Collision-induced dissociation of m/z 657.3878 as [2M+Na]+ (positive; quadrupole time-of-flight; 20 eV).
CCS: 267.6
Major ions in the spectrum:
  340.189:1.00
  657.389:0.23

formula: C19H27NO3
